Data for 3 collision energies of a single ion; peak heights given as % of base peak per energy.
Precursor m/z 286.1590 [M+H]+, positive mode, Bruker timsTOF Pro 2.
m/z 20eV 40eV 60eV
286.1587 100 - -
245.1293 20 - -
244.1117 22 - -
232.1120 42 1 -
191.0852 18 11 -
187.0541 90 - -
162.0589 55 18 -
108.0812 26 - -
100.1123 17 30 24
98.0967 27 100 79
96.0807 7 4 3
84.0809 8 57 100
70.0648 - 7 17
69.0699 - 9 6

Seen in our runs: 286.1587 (C13H24N3O2S+) tops the low-energy scan, 84.0809 (C5H10N+) tops the high-energy scan.
FRAGMENTS: 244.1117 C10H18N3O2S+; 232.1120 C9H18N3O2S+; 191.0852 C7H15N2O2S+; 187.0541 C7H11N2O2S+; 162.0589 C6H12NO2S+; 108.0812 C7H10N+; 100.1123 C6H14N+; 98.0967 C6H12N+
FORMULA: C13H23N3O2S
SMILES: CC1CCCN(S(=O)(=O)N(CCC#N)CC2CC2)C1
NAME: 3-[(cyclopropylmethyl)[(3-methylpiperidin-1-yl)sulfonyl]amino]propanenitrile
